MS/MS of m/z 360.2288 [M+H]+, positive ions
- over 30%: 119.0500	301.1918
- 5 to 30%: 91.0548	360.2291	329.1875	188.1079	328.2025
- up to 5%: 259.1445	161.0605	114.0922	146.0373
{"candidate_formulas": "C20H29N3O3 (+1.8 ppm), C16H33F3NO2P (+4.0 ppm), C25H29NO (-9.4 ppm); 28 CHNOPSFCl formulas within 10 ppm", "formula": "C20H29N3O3", "diagnostic_ions": "91.0548 = benzyl/tropylium", "smiles": "CNC(=O)C1(COC)CCCN1C(=O)c1cccc(CN2CCCC2)c1", "name": "2-(methoxymethyl)-N-methyl-1-{3-[(pyrrolidin-1-yl)methyl]benzoyl}pyrrolidine-2-carboxamide", "instrument": "Bruker timsTOF Pro 2", "collision_energy": "20/40/60 eV combined", "ccs": "181.2"}
